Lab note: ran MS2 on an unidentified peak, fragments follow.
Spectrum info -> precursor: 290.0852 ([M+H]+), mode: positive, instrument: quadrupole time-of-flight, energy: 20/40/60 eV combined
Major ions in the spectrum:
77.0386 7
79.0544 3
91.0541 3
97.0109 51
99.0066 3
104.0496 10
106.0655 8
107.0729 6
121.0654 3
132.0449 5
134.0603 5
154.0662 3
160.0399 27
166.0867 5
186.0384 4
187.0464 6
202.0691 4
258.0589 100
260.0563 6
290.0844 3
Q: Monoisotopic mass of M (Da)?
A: 289.0773
Q: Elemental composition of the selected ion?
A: C15H16NO3S+
Q: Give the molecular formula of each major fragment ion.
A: 258.0589 C14H12NO2S+, 160.0399 C9H6NO2+, 97.0109 C5H5S+
Q: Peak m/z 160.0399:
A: C9H6NO2+
Q: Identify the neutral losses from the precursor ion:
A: CH4O (methanol) to 258.0589
Q: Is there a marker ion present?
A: 77.0386 = phenyl
Q: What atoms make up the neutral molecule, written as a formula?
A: C15H15NO3S
Q: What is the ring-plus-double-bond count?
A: 9
Q: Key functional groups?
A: ester; amide; methoxy; benzene ring; thiophene
Q: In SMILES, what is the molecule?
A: COC(=O)c1ccc(C)c(NC(=O)Cc2ccsc2)c1
